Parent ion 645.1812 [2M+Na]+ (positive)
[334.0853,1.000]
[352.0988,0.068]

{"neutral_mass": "311.0958", "formula": "C18H14FNO3", "fragments": "334.0853 C18H14FNNaO3+", "instrument": "Bruker timsTOF Pro 2", "collision_energy": "20 eV", "ccs": "291.9"}
